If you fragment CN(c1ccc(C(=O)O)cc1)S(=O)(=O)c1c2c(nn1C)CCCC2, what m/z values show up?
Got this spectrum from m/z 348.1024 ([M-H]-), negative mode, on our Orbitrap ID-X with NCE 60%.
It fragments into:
strong (>30%): 135.0923 [C8H11N2-]
medium (5-30%): 106.0658 [C7H8N-] 165.0486 179.0821 199.0542 [C8H11N2O2S-]
weak (<5%): 66.0345 118.0658 [C8H8N-] 121.0529 [C7H7NO-]
